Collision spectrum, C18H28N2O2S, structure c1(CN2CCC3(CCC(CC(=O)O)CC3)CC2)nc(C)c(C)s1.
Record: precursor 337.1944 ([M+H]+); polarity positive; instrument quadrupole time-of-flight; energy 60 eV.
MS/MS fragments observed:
77.0395=0.030 C6H5+;79.0551=0.081 C6H7+;86.0193=0.112;91.0551=0.050 C7H7+;93.0706=0.103 C7H9+;95.0864=0.029 C7H11+;105.0705=0.031 C8H9+;107.0862=0.143 C8H11+;121.1019=0.058 C9H13+;126.0379=0.197 C6H8NS+;135.1172=0.038 C10H15+;224.1650=1.000 C13H22NO2+
